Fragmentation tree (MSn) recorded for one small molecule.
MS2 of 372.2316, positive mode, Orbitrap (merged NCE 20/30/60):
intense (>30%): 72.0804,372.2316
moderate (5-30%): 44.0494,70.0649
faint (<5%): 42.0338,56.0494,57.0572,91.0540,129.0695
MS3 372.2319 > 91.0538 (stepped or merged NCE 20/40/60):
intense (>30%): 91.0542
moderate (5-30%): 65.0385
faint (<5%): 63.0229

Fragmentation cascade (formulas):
C26H30NO+ -(C19H23NO)-> C7H7+
Adduct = [M+H]+
Formula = C26H29NO
Class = Phenylpropanoids and polyketides / Stilbenes
Np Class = Shikimates and Phenylpropanoids > Flavonoids > Chalcones
Smiles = CCC(=C(c1ccccc1)c1ccc(OCCN(C)C)cc1)c1ccccc1
Name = tamoxifen
